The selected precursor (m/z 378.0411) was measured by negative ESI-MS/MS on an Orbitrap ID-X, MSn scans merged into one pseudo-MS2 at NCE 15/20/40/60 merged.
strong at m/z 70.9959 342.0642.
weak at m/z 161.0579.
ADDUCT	[M+Cl]-
CANDIDATE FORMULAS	C13H12F3N5OS (+0.7 ppm), C12H19F2NO4S2 (-1.9 ppm), C11H14F4N3O3P (+2.4 ppm), C8H16F3NO10 (-2.7 ppm), C18H17NO2S2 (+4.7 ppm); 46 CHNOPSFCl formulas within 5 ppm
FORMULA	C13H12F3N5OS
FRAGMENTS	342.0642 C13H11F3N5OS-
NEUTRAL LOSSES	ClH (hydrogen chloride) to 342.0642
SMILES	Cc1nnsc1C(=O)NC1CN(c2cc(C(F)(F)F)ccn2)C1
